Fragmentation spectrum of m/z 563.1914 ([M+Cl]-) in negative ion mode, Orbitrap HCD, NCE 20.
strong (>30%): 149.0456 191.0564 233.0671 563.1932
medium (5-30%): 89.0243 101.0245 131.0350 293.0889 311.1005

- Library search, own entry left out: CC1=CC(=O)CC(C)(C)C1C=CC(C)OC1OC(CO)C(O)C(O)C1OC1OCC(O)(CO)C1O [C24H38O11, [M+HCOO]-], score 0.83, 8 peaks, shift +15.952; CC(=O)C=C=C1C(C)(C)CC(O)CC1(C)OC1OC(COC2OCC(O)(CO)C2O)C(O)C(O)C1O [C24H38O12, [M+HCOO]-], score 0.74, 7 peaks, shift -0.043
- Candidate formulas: C20H38F5N2O4PS (+1.9 ppm), C25H36O12 (+2.5 ppm), C22H31ClF6N6 (+3.2 ppm), C15H39F2N8O4PS2 (-4.0 ppm), C21H34Cl2N10O2 (-4.4 ppm); 192 CHNOPSFCl formulas within 5 ppm
- what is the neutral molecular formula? C25H36O12
- Major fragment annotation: 233.0671 C9H13O7-, 191.0564 C7H11O6-, 149.0456 C5H9O5-, 131.0350 C5H7O4-, 89.0243 C3H5O3-
- How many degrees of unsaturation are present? 8
- Structure, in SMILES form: OCC=CC#CC#CC=CCCC(CCO)OC1OC(CO)C(O)C(O)C1OC1OCC(O)C(O)C1O
- Substance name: Coreoside b
